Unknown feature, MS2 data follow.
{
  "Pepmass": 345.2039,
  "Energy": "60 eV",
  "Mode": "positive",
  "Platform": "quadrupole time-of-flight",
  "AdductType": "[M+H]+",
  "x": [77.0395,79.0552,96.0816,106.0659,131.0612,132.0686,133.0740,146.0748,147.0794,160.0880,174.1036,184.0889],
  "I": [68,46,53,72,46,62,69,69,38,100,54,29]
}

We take [M+H]+, so the intact neutral weighs 345.2039 - 1.0073 = 344.1966 Da.
Tolerance 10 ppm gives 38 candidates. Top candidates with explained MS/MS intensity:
C17H24N6O2 +1.6 ppm, 100%
C14H25FN6O3 -1.7 ppm, 72%
C15H23F3N6 +8.7 ppm, 76%
C12H22F2N10 -8.9 ppm, 76%
C17H29FN2O2S +9.4 ppm, 80%
Fragment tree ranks C17H24N6O2 first (+1.6 ppm, RDBE 9).
Explained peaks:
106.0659 C7H8N+, loss of C10H17N5O2
96.0816 C6H10N+, loss of C11H15N5O2
79.0552 C6H7+, loss of C11H18N6O2
77.0395 C6H5+, loss of C11H20N6O2; phenyl
Which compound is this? 2-{3-hydroxy-1-[1-(4-methylphenyl)-1H-1,2,3,4-tetrazol-5-yl]piperidin-3-yl}-N,N-dimethylacetamide, C17H24N6O2, SMILES Cc1ccc(-n2nnnc2N2CCCC(O)(CC(=O)N(C)C)C2)cc1.
